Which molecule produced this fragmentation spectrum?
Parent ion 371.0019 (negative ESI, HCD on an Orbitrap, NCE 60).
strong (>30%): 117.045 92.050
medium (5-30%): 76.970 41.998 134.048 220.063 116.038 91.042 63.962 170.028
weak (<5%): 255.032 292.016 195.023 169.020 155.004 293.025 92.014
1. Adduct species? [M-H]-
2. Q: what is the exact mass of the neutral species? 372.0102
3. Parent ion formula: C15H13Cl2N2O3S-
4. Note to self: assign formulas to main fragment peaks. 220.063 C14H8N2O-; 134.048 C7H6N2O-; 117.045 C7H5N2-; 116.038 C7H4N2-; 92.050 C6H6N-; 91.042 C6H5N-; 76.970 CHO2S-; 41.998 CNO-
5. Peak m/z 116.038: C7H4N2-
6. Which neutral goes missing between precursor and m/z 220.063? CH5Cl2O2S
7. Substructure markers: 41.998 = cyanate
8. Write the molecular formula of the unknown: C15H14Cl2N2O3S
9. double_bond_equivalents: 9
10. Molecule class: Benzenoids > Benzene and substituted derivatives > Benzoic acids and derivatives
11. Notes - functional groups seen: amide; aniline nitrogen; sulfonamide; benzene ring; aryl chloride
12. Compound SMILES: CS(=O)(=O)Nc1ccc(C(=O)NCc2ccc(Cl)cc2Cl)cc1
